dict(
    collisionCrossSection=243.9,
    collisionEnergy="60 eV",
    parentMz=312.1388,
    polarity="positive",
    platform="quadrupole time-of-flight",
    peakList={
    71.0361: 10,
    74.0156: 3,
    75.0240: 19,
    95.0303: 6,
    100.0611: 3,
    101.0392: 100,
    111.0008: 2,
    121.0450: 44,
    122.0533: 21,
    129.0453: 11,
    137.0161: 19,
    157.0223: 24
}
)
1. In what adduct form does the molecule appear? [M+H]+
2. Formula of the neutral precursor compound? C14H19ClFN5
3. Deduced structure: CC(NCc1nnnn1C(C)(C)C)c1ccc(F)cc1Cl
